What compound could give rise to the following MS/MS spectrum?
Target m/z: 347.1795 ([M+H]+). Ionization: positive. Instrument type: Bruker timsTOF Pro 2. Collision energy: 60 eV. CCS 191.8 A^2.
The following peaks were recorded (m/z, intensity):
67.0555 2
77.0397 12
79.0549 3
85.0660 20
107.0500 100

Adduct [M+H]+ -> M = 347.1795 - 1.0073 = 346.1722 Da
Accurate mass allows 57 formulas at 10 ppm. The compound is C19H26N2O2S (+2.1 ppm, 8 rings plus double bonds).
Candidate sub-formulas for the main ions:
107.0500 C7H7O+, loss of C12H20N2OS; hydroxybenzyl
85.0660 C5H9O+, loss of C14H18N2OS
77.0397 C6H5+, loss of C13H22N2O2S; phenyl
Substructures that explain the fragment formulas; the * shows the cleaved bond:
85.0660 *CC1CCCO1
77.0397 *c1ccc(*)cc1
Final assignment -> [(5-ethyl-1,3-thiazol-2-yl)methyl](methyl)({4-[(oxolan-2-yl)methoxy]phenyl}methyl)amine, C19H26N2O2S, CCc1cnc(CN(C)Cc2ccc(OCC3CCCO3)cc2)s1
